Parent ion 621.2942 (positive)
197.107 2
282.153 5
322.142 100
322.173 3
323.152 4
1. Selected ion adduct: [2M+Na]+
2. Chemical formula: C18H21NO3
3. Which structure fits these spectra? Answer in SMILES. CN(C(=O)c1occ2c1CCC2)C(CCO)c1ccccc1
4. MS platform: Bruker timsTOF Pro 2
5. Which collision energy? 60 eV
6. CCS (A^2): 245.6
